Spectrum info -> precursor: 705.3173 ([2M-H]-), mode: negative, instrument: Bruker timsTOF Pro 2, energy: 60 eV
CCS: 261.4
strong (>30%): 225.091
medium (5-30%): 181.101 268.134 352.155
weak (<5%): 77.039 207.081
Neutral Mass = 353.1627
Formula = C21H23NO4
Fragments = 352.155 C21H22NO4-, 268.134 C17H18NO2-, 207.081 C15H11O-, 181.101 C14H13-, 77.039 C6H5-
Smiles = O=C(O)CC1CN(C(=O)c2ccccc2CCc2ccccc2)CCO1
